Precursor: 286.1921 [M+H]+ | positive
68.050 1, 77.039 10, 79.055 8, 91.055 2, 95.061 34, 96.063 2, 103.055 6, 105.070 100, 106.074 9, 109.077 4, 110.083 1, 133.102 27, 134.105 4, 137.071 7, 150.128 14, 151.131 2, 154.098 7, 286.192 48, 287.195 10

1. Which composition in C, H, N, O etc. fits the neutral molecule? C17H23N3O
2. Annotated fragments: 154.098 C7H12N3O+, 150.128 C10H16N+, 137.071 C7H9N2O+, 133.102 C10H13+, 105.070 C8H9+, 95.061 C5H7N2+, 79.055 C6H7+, 77.039 C6H5+
3. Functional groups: amide; benzene ring; pyrazole
4. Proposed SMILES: Cc1ccccc1CC(C)NC(=O)CCc1cnn(C)c1
5. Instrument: Bruker timsTOF Pro 2
6. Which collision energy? stepped 20/40/60 eV
7. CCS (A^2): 165.1
